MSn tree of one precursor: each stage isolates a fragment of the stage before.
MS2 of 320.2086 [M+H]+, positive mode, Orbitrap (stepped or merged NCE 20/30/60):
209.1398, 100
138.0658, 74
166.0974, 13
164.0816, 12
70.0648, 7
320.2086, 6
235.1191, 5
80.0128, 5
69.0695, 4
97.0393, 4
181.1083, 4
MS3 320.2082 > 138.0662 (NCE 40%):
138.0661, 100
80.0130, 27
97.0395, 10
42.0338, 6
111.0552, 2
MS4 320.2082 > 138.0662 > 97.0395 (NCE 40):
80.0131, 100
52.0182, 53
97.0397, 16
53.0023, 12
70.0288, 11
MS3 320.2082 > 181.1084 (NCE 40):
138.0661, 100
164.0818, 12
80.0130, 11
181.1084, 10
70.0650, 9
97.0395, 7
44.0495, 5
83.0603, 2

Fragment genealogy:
C16H26N5O2+ -(C10H18N2O)-> C6H8N3O+ -(C2H3N)-> C4H5N2O+
C16H26N5O2+ -(C8H13NO)-> C8H13N4O+
Formula	C16H25N5O2
Smiles	CCOc1ccc(N2CCN(C(=O)NC3CCCC3)CC2)nn1
